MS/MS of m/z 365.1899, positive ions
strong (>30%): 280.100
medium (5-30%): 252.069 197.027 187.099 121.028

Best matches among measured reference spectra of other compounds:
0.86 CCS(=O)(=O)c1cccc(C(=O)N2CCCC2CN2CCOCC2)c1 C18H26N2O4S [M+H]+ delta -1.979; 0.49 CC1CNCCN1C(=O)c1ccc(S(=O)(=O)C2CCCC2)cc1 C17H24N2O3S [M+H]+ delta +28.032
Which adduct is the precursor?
[M+H]+
Deduce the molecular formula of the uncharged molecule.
C19H28N2O3S
What's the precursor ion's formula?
C19H29N2O3S+
Assigned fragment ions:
280.100 C14H18NO3S+; 252.069 C12H14NO3S+; 197.027 C9H9O3S+; 187.099 C12H13NO+
Structural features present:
amide, sulfone, tertiary amine, benzene ring, piperidine, pyrrolidine
Annotated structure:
CCS(=O)(=O)c1ccc(C(=O)N2CCCC2CN2CCCCC2)cc1
Which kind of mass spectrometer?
Orbitrap ID-X
Energy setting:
45% (normalized)
